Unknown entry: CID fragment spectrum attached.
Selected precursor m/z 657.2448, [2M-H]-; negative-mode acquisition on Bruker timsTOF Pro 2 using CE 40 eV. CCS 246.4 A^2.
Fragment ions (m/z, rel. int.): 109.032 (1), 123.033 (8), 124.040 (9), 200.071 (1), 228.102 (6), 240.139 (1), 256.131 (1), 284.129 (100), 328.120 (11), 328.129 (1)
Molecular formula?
C18H19NO5
How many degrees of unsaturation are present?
10
What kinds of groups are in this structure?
carboxylic acid, amide, benzene ring, furan
Connectivity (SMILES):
Cc1cc(C(=O)NC2CCOc3c2ccc(C)c3C)oc1C(=O)O
